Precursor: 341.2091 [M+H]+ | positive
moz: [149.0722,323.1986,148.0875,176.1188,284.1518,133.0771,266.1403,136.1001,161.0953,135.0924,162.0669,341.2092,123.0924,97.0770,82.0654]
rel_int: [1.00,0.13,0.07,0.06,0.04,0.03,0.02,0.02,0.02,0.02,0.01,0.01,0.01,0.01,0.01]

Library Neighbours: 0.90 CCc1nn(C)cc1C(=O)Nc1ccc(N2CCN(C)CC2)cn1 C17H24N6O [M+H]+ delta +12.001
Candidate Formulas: C15H25FN6O2 (-1.4 ppm), C18H24N6O (+2.0 ppm), C12H29ClN6O3 (+8.4 ppm); 34 CHNOPSFCl formulas within 10 ppm
Formula: C18H24N6O
Neutral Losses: H2O (water) to 323.1986
Smiles: CN1CCN(c2ccc(NC(=O)c3cc(C4CC4)n(C)n3)nc2)CC1
Instrument: Bruker timsTOF Pro 2
Collision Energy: 40 eV
Ccs: 194.9
